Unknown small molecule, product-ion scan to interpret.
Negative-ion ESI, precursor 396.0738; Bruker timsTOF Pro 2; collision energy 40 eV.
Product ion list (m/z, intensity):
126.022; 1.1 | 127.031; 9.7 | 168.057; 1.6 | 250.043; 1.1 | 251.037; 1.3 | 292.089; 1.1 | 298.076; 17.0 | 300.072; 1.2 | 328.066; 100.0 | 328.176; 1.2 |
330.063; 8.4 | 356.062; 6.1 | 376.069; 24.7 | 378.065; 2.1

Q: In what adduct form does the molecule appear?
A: [M-H]-
Q: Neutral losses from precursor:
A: FH (hydrogen fluoride) to 376.069
Q: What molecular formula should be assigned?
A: C18H15ClF3N3O2
Q: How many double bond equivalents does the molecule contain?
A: 11
Q: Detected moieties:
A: amide, benzene ring, imidazole, trifluoromethyl, aryl chloride
Q: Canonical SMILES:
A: CN(Cc1ccccc1Cl)C(=O)c1ccc2c(c1)[nH]c(=O)n2CC(F)(F)F
